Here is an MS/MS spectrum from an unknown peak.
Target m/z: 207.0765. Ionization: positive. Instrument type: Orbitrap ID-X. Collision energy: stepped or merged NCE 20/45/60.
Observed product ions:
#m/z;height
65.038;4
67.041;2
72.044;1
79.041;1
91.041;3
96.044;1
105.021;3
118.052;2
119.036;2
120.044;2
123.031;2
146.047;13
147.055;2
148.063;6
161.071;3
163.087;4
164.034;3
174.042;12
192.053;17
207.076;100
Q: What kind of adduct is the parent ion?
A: [M+H]+
Q: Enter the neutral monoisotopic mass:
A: 206.0691
Q: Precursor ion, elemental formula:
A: C10H11N2O3+
Q: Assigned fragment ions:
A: 192.053 C9H8N2O3+, 174.042 C9H6N2O2+, 163.087 C9H11N2O+, 148.063 C8H8N2O+, 146.047 C8H6N2O+
Q: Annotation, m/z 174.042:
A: C9H6N2O2+
Q: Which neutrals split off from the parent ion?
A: CH3 (a methyl radical) to 192.053; CO2 (carbon dioxide) to 163.087
Q: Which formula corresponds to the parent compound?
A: C10H10N2O3
Q: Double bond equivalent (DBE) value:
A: 7
Q: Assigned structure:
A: CN(C)c1nc2cccc(C(=O)O)c2o1
